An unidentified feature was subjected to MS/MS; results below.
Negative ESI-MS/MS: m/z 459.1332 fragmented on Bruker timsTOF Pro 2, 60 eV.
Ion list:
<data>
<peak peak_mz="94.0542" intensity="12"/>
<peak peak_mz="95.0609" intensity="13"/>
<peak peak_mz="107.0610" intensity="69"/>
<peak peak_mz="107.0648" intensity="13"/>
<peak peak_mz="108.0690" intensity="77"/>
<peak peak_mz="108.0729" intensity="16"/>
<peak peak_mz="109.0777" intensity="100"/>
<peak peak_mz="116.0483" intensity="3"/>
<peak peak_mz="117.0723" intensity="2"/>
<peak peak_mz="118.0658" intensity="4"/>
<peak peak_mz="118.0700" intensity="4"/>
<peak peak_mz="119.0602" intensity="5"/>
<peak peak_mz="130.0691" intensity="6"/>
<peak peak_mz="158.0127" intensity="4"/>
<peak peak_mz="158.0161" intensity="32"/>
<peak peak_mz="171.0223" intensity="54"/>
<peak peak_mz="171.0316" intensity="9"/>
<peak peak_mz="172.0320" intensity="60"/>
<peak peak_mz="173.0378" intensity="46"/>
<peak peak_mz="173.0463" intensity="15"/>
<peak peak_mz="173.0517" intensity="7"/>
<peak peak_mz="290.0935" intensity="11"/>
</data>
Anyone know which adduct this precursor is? [M+HCOO]-
Exact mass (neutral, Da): 414.1362
Formula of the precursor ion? C21H23N4O6S-
For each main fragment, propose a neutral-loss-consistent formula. 173.0378 C6H9N2O2S-; 171.0223 C6H7N2O2S-; 109.0777 C6H9N2-; 108.0690 C6H8N2-; 107.0610 C6H7N2-
Which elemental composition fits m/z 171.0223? C6H7N2O2S-
Going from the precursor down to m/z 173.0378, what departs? C15H14N2O4
Best-fit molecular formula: C20H22N4O4S
Rings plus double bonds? 12
Which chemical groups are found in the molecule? amide; aniline nitrogen; sulfonamide; benzene ring; furan; pyrazole
Tentative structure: Cc1nn(CC(=O)NCc2ccco2)c(C)c1S(=O)(=O)N1CCc2ccccc21
